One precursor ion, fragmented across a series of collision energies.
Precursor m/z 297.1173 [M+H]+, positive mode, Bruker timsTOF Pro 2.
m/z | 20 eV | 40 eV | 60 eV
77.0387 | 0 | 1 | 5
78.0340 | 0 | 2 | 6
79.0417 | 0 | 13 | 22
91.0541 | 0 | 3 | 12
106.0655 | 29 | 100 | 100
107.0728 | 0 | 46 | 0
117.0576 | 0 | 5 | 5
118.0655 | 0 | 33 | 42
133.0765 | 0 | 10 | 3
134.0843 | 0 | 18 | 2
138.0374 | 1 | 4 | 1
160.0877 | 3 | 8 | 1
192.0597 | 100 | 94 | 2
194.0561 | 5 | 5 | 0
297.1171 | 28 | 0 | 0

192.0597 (C9H10N3S+) dominates at low energy and 106.0655 (C7H8N+) at high energy.
{"fragments": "192.0597 C9H10N3S+, 107.0728 C7H9N+, 106.0655 C7H8N+, 91.0541 C7H7+, 79.0417 C5H5N+", "formula": "C16H16N4S", "smiles": "c1(-c2ccc(C)cc2)nnc(SC(C)c2cccnc2)[nH]1"}
